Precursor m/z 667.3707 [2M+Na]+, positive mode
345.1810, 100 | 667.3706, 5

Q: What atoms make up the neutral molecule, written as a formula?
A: C18H22N6
Q: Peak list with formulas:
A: 345.1810 C18H22N6Na+
Q: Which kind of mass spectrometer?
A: Bruker timsTOF Pro 2
Q: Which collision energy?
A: 20/40/60 eV combined
Q: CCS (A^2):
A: 267.9
